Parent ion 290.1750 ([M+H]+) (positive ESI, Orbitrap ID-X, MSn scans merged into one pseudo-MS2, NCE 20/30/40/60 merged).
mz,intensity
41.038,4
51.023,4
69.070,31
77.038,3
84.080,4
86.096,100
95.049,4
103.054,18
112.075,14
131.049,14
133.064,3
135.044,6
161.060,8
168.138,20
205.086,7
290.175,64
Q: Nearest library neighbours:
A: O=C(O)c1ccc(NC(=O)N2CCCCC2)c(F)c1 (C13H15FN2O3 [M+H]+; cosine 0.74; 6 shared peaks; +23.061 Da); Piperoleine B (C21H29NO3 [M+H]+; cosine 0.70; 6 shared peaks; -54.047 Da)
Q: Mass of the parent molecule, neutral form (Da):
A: 289.1678
Q: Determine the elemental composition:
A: C17H23NO3
Q: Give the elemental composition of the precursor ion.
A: C17H24NO3+
Q: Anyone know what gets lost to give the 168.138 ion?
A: C7H6O2
Q: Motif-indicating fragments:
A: 135.044 = methylenedioxybenzyl or methoxybenzoyl; 84.080 = tetrahydropyridinium (piperidine type)
Q: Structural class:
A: Organoheterocyclic compounds > Benzodioxoles
Q: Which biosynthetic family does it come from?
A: Alkaloids > Lysine alkaloids
Q: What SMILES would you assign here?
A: O=C(CCCCc1ccc2c(c1)OCO2)N1CCCCC1
Q: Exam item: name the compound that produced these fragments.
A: Tetrahydropiperine
Q: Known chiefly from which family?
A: Piperaceae
